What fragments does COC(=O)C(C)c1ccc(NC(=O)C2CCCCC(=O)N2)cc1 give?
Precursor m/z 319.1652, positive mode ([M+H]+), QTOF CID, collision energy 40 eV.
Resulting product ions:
strong (>30%): 84.082 112.077
medium (5-30%): 67.056 69.071 77.040 94.066 95.050 120.081 132.078 133.083 180.101
weak (<5%): 70.067 181.099 200.143
Collision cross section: 177.1
